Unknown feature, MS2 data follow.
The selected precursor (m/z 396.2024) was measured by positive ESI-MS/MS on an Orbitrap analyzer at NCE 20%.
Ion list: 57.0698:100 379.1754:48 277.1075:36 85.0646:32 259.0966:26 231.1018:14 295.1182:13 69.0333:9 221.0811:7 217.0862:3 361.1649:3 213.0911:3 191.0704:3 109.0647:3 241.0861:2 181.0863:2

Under [M+NH4]+, neutral M equals 396.2024 - 18.0338 = 378.1686 Da.
The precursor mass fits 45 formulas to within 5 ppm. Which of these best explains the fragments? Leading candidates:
C11H28FN4O7P +1.6 ppm, 83%
C20H26O7 +1.9 ppm, 89%
C18H28F2O4S +2.5 ppm, 89%
Coverage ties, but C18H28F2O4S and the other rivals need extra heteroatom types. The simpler C20H26O7 is right (+1.9 ppm; RDBE 8).
Peak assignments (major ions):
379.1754 C20H27O7+, loss of ammonia from the adduct (H3N)
277.1075 C15H17O5+, loss of C5H13NO2
259.0966 C15H15O4+, loss of C5H15NO3
85.0646 C5H9O+, loss of C15H21NO6
57.0698 C4H9+, loss of C16H21NO7; butyl cation
Fragmentation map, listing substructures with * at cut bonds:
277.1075 *C1C2OC(=O)C(=C)C2CC(=O)C(C)C1(O)C(=O)C=CC
259.0966 *C1C2OC(=O)C(=C)C2CC(=O)C(C)C1(*)C(=O)C=CC
85.0646 *C(=O)C(C)CC
57.0698 *C(C)CC
NP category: Terpenoids; Sesquiterpenoids
Taxonomic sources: Ratibida columnifera
Our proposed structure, O=C1CC2C(=C)C(=O)OC2C(OC(=O)C(C)CC)C(O)(C(=O)C=CC)C1C, matches the formula C20H26O7.
The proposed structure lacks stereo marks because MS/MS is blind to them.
